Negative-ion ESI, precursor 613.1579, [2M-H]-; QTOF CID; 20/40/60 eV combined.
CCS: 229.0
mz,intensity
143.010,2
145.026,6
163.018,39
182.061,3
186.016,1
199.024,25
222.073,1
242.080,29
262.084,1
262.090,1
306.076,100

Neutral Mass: 307.0832
Formula: C13H13F4NO3
Fragments: 306.076 C13H12F4NO3-, 242.080 C12H11F3NO-, 163.018 C7H3F4-
Rdbe: 6
Smiles: N(C(=O)c1cccc(C(F)(F)F)c1F)C(C(=O)O)C(C)C
Name: (2S)-2-{[2-fluoro-3-(trifluoromethyl)phenyl]formamido}-3-methylbutanoic acid
